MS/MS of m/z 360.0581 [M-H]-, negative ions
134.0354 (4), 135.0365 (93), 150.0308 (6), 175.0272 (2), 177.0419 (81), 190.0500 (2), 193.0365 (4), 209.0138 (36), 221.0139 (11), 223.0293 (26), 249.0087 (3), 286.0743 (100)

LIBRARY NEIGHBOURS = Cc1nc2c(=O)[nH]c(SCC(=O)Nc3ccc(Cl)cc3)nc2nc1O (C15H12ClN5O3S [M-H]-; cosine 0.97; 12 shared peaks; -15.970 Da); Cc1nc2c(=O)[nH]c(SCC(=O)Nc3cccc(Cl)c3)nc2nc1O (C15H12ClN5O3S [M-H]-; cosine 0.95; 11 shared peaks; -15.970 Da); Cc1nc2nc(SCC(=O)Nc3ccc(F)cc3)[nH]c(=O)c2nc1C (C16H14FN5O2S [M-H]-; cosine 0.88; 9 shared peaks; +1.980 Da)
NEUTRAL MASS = 361.0645
CANDIDATE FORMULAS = C15H10ClF2N7 (-0.1 ppm), C13H17FN3O4PS (-2.1 ppm), C15H12FN5O3S (+2.5 ppm), C12H16ClF4N3OS (+4.2 ppm), C10H18F2N3O5PS (-5.3 ppm); 121 CHNOPSFCl formulas within 10 ppm
FORMULA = C15H12FN5O3S
FRAGMENTS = 223.0293 C8H7N4O2S-; 221.0139 C8H5N4O2S-; 209.0138 C7H5N4O2S-; 177.0419 C7H5N4O2-
RDBE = 12
SMILES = S(CC(=O)Nc1ccc(F)cc1)c1nc2nc(O)c(C)nc2c(=O)[nH]1
INSTRUMENT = Bruker timsTOF Pro 2
COLLISION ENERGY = 40 eV
CCS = 180.0
